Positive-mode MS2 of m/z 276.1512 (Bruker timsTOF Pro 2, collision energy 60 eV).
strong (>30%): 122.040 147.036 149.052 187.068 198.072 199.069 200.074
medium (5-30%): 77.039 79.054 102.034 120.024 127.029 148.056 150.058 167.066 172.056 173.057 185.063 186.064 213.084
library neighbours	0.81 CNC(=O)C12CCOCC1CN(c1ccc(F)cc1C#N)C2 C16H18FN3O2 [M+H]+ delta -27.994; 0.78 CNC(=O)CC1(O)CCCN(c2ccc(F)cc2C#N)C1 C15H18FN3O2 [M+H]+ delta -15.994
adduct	[M+H]+
neutral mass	275.1434
formula	C15H18FN3O
fragments	200.074 C12H9FN2+; 199.069 C12H8FN2+; 147.036 C8H4FN2+
smiles	N#Cc1c(F)cccc1N1CCCC(CC(N)=O)CC1
